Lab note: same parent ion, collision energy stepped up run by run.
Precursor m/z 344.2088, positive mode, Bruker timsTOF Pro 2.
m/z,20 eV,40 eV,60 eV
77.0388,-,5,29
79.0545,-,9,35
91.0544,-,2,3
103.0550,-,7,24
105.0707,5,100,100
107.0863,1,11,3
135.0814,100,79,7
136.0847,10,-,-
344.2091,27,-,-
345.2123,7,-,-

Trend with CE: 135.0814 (C9H11O+) dominant early, 105.0707 (C8H9+) dominant late.
Which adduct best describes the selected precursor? [M+H]+. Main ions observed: 135.0814 C9H11O+; 107.0863 C8H11+; 105.0707 C8H9+; 103.0550 C8H7+; 79.0545 C6H7+; 77.0388 C6H5+. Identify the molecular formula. C18H25N5O2. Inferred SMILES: COc1ccc(C)cc1CN1CCN(C(=O)CCn2cncn2)CC1. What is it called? 1-{4-[(2-methoxy-5-methylphenyl)methyl]piperazin-1-yl}-3-(1H-1,2,4-triazol-1-yl)propan-1-one.
